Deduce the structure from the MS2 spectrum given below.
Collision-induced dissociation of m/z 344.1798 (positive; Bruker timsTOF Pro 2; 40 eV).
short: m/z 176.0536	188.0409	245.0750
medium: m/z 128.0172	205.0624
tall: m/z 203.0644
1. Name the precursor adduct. [M+H]+
2. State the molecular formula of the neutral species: C19H25N3OS
3. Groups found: amide, tertiary amine, benzene ring, piperidine, thiazole
4. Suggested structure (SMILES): CC(=O)N(c1ccc(C)cc1)c1nc(CN2CCCC(C)C2)cs1
